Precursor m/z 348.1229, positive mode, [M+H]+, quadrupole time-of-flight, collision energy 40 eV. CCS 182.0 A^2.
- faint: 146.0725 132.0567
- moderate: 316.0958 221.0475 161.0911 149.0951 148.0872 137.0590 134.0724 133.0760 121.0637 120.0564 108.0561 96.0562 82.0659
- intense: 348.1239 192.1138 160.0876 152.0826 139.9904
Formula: C16H18ClN5O2
Smiles: n1ccc(N2CC(OC)CC2CNC(=O)c2ccncc2Cl)nc1
